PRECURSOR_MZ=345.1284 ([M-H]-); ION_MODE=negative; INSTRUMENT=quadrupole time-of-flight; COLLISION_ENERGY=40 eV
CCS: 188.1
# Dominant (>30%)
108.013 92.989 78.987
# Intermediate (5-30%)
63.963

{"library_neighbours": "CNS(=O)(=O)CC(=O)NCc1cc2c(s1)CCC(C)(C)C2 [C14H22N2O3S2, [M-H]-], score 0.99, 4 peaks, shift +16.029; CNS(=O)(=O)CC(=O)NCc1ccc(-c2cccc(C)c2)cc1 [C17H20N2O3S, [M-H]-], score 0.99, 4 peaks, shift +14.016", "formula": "C18H22N2O3S", "smiles": "CNS(=O)(=O)CC(=O)NC(C)Cc1ccc(-c2ccccc2)cc1"}
